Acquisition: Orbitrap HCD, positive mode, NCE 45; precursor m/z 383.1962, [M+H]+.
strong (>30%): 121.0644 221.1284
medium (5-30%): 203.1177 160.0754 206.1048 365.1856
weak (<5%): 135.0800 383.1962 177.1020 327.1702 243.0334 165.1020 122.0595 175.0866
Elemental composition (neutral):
C22H26N2O4
Substructures:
amide; lactam; methoxy; benzene ring
Top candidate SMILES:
COc1ccc(CCC(=O)Nc2ccc(OC)c(N3CCCCC3=O)c2)cc1
